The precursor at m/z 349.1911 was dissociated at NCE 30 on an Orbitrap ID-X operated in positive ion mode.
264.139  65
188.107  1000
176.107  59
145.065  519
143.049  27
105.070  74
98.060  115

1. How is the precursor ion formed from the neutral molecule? [M+H]+
2. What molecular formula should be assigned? C22H24N2O2
3. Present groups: amide; lactam; benzene ring
4. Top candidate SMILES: O=C(NCc1ccc(CN2CCCC2=O)cc1)c1cccc2c1CCC2
